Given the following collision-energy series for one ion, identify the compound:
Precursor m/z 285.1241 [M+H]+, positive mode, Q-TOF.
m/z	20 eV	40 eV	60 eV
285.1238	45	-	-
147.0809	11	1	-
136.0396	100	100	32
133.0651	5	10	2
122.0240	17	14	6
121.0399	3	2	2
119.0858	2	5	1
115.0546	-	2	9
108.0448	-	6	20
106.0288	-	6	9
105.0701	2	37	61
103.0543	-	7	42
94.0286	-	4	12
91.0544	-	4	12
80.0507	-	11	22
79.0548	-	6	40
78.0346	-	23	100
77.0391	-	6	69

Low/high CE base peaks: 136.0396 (C7H6NO2+) / 78.0346 (C5H4N+).
- Assigned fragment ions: 136.0396 C7H6NO2+, 122.0240 C6H4NO2+, 108.0448 C6H6NO+, 105.0701 C8H9+, 103.0543 C8H7+, 94.0286 C5H4NO+, 91.0544 C7H7+, 80.0507 C5H6N+
- What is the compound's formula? C16H16N2O3
- Propose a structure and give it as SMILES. COc1ncccc1C(=O)NC1COc2ccccc2C1
- Identified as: N-(3,4-dihydro-2H-1-benzopyran-3-yl)-2-methoxypyridine-3-carboxamide
